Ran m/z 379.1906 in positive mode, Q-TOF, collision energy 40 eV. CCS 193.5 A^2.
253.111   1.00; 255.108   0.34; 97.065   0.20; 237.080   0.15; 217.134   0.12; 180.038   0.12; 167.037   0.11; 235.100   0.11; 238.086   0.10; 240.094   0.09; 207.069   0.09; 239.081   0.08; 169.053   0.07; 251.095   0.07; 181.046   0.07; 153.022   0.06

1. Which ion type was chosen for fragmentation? [M+H]+
2. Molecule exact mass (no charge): 378.1823
3. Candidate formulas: C11H29Cl2FN8O (+2.1 ppm), C19H27ClN4O2 (+2.8 ppm), C10H28F2N8OS2 (+10.0 ppm); 77 CHNOPSFCl formulas within 10 ppm
4. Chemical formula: C19H27ClN4O2
5. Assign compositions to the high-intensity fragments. 97.065 C6H9O+
6. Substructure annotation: alcohol, aniline nitrogen, benzene ring, piperidine, aryl chloride
7. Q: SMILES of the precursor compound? CC(C)(C)c1nc(CNc2cc(Cl)ccc2N2CCC(CO)CC2)no1
